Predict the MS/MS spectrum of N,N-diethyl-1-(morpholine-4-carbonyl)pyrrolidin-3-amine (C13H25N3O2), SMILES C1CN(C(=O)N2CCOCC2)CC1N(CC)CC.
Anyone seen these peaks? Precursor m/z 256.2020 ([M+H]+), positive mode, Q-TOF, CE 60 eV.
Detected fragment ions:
68.0500=23 | 70.0288=100 | 78.0339=22 | 85.0397=64 | 96.0447=13 | 98.0970=13 | 114.0550=18 | 141.1023=28
